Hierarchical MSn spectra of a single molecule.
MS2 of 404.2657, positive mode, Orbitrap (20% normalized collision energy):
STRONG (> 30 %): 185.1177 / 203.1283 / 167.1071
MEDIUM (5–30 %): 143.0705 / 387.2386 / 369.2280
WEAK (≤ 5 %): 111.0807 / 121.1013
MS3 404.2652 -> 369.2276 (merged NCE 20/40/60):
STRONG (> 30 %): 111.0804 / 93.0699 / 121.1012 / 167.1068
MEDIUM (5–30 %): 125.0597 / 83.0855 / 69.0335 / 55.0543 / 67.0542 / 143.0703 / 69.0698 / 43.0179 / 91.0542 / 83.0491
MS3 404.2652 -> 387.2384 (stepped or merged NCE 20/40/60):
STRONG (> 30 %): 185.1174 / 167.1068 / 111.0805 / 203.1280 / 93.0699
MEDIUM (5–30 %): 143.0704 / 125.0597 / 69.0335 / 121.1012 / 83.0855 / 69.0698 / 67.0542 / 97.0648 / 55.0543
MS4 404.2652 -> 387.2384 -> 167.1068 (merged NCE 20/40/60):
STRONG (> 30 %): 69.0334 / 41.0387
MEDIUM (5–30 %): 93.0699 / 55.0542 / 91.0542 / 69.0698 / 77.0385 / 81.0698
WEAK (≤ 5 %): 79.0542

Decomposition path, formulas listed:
C20H38NO7+ -(H5NO)-> C20H33O6+
C20H38NO7+ -(H3N)-> C20H35O7+ -(C10H20O5)-> C10H15O2+
Q: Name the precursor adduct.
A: [M+NH4]+
Q: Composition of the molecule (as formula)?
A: C20H34O7
Q: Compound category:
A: Carboxylic acids and derivatives / Dicarboxylic acids and derivatives
Q: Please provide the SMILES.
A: O=C(O)C(C)C1CCC(CC(C)OC(=O)C(C)C2CCC(CC(C)O)O2)O1
